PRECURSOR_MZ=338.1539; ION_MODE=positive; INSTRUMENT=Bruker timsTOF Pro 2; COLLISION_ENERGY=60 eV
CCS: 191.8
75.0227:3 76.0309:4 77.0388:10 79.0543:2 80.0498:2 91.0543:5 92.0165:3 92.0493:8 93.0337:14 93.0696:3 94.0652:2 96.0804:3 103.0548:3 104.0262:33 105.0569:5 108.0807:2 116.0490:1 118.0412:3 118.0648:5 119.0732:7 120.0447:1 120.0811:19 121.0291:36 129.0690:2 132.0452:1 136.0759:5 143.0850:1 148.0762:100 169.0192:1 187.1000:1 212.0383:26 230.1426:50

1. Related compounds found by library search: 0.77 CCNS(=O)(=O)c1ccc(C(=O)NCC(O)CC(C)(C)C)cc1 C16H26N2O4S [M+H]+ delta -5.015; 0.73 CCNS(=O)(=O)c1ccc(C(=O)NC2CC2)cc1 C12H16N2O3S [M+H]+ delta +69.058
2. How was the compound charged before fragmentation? [M+H]+
3. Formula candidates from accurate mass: C16H23N3O3S (+1.8 ppm), C10H24N7O2PS (+4.9 ppm), C16H23F4NS (-6.3 ppm), C9H23F3N5O3P (-7.2 ppm); 47 CHNOPSFCl formulas within 10 ppm
4. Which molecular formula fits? C16H23N3O3S
5. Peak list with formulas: 230.1426 C14H18N2O+; 212.0383 C9H10NO3S+; 148.0762 C9H10NO+; 120.0811 C8H10N+; 119.0732 C8H9N+; 93.0337 C6H5O+; 92.0493 C6H6N+; 77.0388 C6H5+
6. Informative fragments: 77.0388 = phenyl
7. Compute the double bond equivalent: 7
8. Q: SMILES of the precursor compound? CCNS(=O)(=O)c1ccc(C(=O)N2CC3CN(C)CC3C2)cc1
